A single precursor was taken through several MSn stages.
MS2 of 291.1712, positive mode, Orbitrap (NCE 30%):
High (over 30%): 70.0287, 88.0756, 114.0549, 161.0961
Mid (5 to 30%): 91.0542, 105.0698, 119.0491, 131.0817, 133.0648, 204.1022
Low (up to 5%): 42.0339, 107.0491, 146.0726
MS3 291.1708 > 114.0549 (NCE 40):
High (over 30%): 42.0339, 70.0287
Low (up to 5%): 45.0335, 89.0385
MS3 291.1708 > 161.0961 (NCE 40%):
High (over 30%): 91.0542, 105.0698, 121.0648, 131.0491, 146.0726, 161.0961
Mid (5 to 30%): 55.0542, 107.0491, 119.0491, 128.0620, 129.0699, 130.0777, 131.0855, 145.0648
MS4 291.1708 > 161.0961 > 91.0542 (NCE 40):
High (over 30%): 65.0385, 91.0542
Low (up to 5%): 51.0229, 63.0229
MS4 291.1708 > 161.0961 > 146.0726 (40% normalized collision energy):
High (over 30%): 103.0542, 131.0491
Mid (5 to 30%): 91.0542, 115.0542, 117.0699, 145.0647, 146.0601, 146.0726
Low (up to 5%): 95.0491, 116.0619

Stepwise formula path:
C16H23N2O3+ -(C11H15NO)-> C5H8NO2+
C16H23N2O3+ -(C5H10N2O2)-> C11H13O+ -(C4H6O)-> C7H7+
C16H23N2O3+ -(C5H10N2O2)-> C11H13O+ -(CH3)-> C10H10O+
- In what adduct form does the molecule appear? [M+H]+
- Elemental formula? C16H22N2O3
- Canonical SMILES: COc1ccccc1C1(CNC(=O)N2CCOCC2)CC1
